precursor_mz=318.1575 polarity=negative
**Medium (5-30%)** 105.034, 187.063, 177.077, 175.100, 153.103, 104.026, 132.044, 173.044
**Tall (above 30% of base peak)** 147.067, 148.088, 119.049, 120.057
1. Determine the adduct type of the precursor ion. [M-H]-
2. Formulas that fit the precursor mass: C15H21N5O3 (+1.1 ppm), C12H25ClF3N3O (+3.0 ppm), C13H26N3O4P (-4.1 ppm); 20 CHNOPSFCl formulas within 10 ppm
3. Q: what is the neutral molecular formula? C15H21N5O3
4. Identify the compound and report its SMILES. N(CCC)(CC(=O)O)C(=O)c1cn(C)nc1-c1cnn(CC)c1
5. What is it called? 2-(1-{1'-ethyl-1-methyl-1H,1'H-[3,4'-bipyrazol]-4-yl}-N-propylformamido)acetic acid
6. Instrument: Bruker timsTOF Pro 2
7. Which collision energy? 40 eV
8. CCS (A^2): 184.7
